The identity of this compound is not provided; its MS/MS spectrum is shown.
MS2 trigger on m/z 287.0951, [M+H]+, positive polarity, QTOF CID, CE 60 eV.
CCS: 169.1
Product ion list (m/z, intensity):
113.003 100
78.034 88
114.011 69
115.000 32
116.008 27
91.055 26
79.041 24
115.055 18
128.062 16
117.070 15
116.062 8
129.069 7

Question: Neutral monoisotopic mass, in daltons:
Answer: 286.0873
Question: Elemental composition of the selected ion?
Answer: C16H16ClN2O+
Question: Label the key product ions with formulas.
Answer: 115.055 C9H7+; 114.011 C5H5ClN+; 91.055 C7H7+; 79.041 C5H5N+; 78.034 C5H4N+
Question: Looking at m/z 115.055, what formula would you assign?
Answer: C9H7+
Question: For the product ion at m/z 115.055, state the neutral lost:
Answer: C7H9ClN2O
Question: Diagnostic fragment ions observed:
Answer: 91.055 = benzyl/tropylium
Question: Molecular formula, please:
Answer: C16H15ClN2O
Question: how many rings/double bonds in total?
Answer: 10
Question: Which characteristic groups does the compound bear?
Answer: amide, benzene ring, pyridine, aryl chloride
Question: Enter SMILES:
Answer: O=C(NCC1CCc2ccccc21)c1ccncc1Cl
